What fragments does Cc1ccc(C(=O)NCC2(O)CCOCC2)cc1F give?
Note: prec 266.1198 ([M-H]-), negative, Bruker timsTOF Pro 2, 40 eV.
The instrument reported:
ABUNDANT (above 30% of base peak): 109.046
LESS ABUNDANT (5-30%): 89.042 218.100
LOW ABUNDANCE (below 5%): 89.040 98.025 152.050
Collision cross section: 163.3
